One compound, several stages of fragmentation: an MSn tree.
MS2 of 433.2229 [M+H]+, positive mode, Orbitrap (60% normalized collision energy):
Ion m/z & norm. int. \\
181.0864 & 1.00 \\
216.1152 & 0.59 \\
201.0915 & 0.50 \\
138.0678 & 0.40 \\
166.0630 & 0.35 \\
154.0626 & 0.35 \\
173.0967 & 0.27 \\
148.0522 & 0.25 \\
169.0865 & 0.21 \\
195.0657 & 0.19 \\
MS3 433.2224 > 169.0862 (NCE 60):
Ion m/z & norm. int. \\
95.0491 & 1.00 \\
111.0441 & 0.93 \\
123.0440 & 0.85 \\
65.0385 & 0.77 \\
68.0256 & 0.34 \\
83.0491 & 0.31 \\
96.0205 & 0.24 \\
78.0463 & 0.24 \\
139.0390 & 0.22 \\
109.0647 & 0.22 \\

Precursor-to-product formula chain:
C24H33O7+ -(C15H20O4)-> C9H13O3+
1. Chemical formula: C24H32O7
2. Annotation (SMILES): COc1c(OC)cc(C2OC(c3cc(OC)c(OC)c(OC)c3)C(C)C2C)cc1OC
3. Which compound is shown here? (2R,3R,4R,5R)-3,4-dimethyl-2,5-bis(3,4,5-trimethoxyphenyl)oxolane
4. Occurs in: Virola surinamensis, Piper solmsianum, Beilschmiedia tsangii, Licaria aurea
